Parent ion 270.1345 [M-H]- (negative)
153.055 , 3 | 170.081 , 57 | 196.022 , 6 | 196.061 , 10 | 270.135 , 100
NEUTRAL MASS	271.1420
FORMULA	C13H21NO5
FRAGMENTS	196.061 C9H10NO4-, 170.081 C8H12NO3-, 153.055 C8H9O3-
SMILES	CC(C)(C)OC(=O)N1C2CCC(C(O)C2)C1C(=O)O
INSTRUMENT	Orbitrap ID-X
COLLISION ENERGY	stepped or merged NCE 20/45/60
